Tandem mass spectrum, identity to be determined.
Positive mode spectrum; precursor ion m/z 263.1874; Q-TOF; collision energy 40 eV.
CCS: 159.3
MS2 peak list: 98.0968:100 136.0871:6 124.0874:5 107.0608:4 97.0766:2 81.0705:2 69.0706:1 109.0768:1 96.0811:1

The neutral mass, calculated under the [M+H]+ assumption, is 263.1874 - 1.0073 = 262.1801 Da.
Formula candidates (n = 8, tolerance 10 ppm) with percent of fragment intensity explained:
C11H23FN4O2 -1.5 ppm, 88%
C14H22N4O +2.9 ppm, 100%
C12H27N2O2P -3.4 ppm, 96%
C13H27ClN2O -4.1 ppm, 88%
C7H19FN10 +8.8 ppm, 92%
Selected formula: C14H22N4O (error +2.9 ppm, RDBE 6).
MS2 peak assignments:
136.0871 C7H10N3+, loss of C7H13NO
124.0874 C6H10N3+, loss of C8H13NO
107.0608 C6H7N2+, loss of C8H16N2O
98.0968 C6H12N+, loss of C8H11N3O
Structural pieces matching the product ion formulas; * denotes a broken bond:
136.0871 *CNc1nc(C)cnc1C
124.0874 *Nc1nc(C)cnc1C
107.0608 *c1nc(C)cnc1C
98.0968 *CC1CCN(*)CC1
Formula C14H22N4O - structure CC(=O)N1CCC(CNc2nc(C)cnc2C)CC1.
